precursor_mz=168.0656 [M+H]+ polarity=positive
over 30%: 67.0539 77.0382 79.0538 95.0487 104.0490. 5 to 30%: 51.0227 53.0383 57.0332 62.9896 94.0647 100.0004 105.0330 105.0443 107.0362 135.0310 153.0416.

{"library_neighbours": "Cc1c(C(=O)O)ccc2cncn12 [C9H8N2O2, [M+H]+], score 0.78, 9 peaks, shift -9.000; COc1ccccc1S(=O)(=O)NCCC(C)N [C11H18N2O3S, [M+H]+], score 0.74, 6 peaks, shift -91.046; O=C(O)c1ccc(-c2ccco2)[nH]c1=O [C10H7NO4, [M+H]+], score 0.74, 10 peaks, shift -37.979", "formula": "C8H9NO3", "neutral_losses": "CH3 (a methyl radical) to 153.0416", "smiles": "c1(CC)cc(C(=O)O)cc(=O)[nH]1", "instrument": "Orbitrap ID-X", "collision_energy": "NCE 60%"}
